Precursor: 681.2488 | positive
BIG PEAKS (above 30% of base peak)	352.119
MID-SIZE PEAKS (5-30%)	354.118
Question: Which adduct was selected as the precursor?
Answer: [2M+Na]+
Question: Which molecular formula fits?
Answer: C15H23NO5S
Question: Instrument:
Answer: Bruker timsTOF Pro 2
Question: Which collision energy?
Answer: 20/40/60 eV combined
Question: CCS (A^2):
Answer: 254.3
